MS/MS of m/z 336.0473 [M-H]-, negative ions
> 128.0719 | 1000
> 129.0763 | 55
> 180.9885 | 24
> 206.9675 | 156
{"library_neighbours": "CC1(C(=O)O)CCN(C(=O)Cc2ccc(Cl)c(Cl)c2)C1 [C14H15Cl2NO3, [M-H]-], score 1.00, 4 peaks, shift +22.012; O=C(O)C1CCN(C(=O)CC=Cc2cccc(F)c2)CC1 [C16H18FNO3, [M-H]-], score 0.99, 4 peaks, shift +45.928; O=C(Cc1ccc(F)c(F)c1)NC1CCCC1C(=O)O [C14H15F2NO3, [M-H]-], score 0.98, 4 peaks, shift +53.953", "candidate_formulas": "C14H10ClF2N5O (+1.1 ppm), C7H18ClFN5O3PS (+1.6 ppm), C16H16ClNO3S (+1.9 ppm), C10H12FN3O9 (-3.5 ppm); 98 CHNOPSFCl formulas within 10 ppm", "formula": "C16H16ClNO3S", "fragments": "206.9675 C10H4ClOS-; 128.0719 C6H10NO2-", "groups": "carboxylic acid; amide; benzene ring; piperidine; thiophene; aryl chloride", "smiles": "O=C(O)C1CCN(C(=O)Cc2csc3ccc(Cl)cc23)CC1", "instrument": "Bruker timsTOF Pro 2", "collision_energy": "40 eV", "ccs": "186.1"}
